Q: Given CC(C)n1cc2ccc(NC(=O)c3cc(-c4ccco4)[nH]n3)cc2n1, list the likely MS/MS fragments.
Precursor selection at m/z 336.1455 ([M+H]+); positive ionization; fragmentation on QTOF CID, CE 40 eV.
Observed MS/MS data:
-----
[77.039] 0.03 = C6H5+
[105.033] 0.05
[106.030] 0.03
[107.061] 0.03 = C6H7N2+
[133.040] 0.02 = C7H5N2O+
[134.072] 0.32 = C7H8N3+
[135.056] 0.05 = C7H7N2O+
[160.051] 0.06 = C8H6N3O+
[161.035] 1.00 = C8H5N2O2+
[176.118] 0.02 = C10H14N3+
[276.088] 0.03 = C15H10N5O+
[294.098] 0.07 = C15H12N5O2+
-----
